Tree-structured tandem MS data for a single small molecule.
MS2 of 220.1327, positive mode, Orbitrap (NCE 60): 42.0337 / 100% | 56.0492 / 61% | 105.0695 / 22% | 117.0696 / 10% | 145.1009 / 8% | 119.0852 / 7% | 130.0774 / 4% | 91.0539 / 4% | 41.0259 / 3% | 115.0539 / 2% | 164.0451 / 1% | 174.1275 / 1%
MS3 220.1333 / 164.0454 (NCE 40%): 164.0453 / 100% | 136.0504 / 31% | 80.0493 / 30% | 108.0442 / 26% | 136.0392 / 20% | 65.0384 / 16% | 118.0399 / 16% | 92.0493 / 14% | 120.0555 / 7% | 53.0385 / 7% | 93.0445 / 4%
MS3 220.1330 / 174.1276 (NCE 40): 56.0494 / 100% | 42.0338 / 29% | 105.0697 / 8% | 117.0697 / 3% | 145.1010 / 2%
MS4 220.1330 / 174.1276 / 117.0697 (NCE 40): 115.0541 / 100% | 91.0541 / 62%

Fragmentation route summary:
C13H18NO2+, minus CH2O2 gives C12H16N+, minus C3H7N gives C9H9+
1. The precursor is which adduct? [M+H]+
2. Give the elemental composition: C13H17NO2
3. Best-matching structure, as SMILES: Cc1ccc(C2(C(=O)O)CCNCC2)cc1
